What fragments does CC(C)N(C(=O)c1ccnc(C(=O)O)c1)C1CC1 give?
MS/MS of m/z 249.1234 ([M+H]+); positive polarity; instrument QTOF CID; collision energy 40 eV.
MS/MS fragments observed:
BIG PEAKS (above 30% of base peak):
84.045,91.055,116.050,117.058,118.066,146.061
MID-SIZE PEAKS (5-30%):
89.039,98.097,106.066,120.045,126.092,132.069,132.081,133.077,162.092,163.087
CCS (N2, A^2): 159.3
